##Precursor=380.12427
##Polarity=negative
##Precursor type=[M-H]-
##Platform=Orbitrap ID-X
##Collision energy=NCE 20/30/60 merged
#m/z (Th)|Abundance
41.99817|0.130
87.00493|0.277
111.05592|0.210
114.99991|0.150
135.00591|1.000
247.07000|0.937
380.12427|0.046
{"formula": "C18H18F3N3O3", "smiles": "FC(F)(F)c1occc1C(=O)N1CCN(C(=O)Nc2ccc(C)cc2)CC1"}
